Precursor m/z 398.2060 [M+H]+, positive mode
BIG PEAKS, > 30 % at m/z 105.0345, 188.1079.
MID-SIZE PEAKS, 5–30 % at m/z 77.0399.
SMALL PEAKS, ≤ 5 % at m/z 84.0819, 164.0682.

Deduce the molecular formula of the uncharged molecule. C20H26F3N3O2. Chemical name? 1-benzoyl-2-methyl-N-{[1-(2,2,2-trifluoroethyl)pyrrolidin-3-yl]methyl}pyrrolidine-2-carboxamide. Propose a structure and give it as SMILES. CC1(C(=O)NCC2CCN(CC(F)(F)F)C2)CCCN1C(=O)c1ccccc1. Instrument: Bruker timsTOF Pro 2. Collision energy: 40 eV. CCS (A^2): 182.9.
